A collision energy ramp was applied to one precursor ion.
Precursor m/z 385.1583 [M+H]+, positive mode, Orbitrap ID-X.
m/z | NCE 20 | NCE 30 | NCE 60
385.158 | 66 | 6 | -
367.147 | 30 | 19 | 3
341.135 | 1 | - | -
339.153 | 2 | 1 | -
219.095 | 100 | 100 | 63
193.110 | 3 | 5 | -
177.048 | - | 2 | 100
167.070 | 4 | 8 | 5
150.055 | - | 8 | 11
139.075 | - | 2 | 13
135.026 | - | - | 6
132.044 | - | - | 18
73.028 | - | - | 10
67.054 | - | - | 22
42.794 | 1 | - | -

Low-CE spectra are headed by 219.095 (C12H15N2S+); high-CE spectra are headed by 177.048 (C9H9N2S+).
{"fragments": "367.147 C21H23N2O2S+, 219.095 C12H15N2S+, 177.048 C9H9N2S+, 150.055 C8H8NO2+, 139.075 C8H11O2+, 132.044 C8H6NO+, 73.028 C3H5O2+, 67.054 C5H7+", "formula": "C21H24N2O3S", "smiles": "CC(C)c1ccc(-c2csc(NC(=O)C3C4CCC(C4)C3C(=O)O)n2)cc1", "name": "3-({[4-(4-isopropylphenyl)-1,3-thiazol-2-yl]amino}carbonyl)bicyclo[2.2.1]heptane-2-carboxylic acid"}
